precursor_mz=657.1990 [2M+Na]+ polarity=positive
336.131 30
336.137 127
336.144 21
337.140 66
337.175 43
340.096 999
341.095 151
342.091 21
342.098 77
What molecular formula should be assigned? C12H19N3O5S. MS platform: Bruker timsTOF Pro 2. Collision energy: 20 eV. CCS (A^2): 250.9.
